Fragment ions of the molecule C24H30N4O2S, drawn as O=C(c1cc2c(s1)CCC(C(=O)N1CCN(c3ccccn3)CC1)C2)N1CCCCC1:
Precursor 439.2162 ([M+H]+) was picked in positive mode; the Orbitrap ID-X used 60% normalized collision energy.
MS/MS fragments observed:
**Strong [>30%]** 121.076 [C7H9N2+],137.042 [C8H9S+],164.118 [C9H14N3+]
**Medium [5-30%]** 69.070 [C5H9+],84.081 [C5H10N+],112.076 [C6H10NO+],135.026 [C8H7S+],162.103 [C9H12N3+],163.021 [C9H7OS+],191.016 [C10H7O2S+],248.111 [C14H18NOS+],354.127 [C19H20N3O2S+]
